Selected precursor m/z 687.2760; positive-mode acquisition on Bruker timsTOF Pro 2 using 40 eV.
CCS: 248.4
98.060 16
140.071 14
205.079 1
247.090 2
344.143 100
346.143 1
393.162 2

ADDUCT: [2M+H]+
NEUTRAL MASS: 343.1354
FORMULA: C18H21N3O2S
FRAGMENTS: 344.143 C18H22N3O2S+, 140.071 C7H10NO2+, 98.060 C5H8NO+
RDBE: 10
GROUPS: amide; lactam; benzene ring; thiazole
SMILES: O=C(CC1CCCC(=O)N1)Nc1nc2c3c(ccc2s1)CCCC3
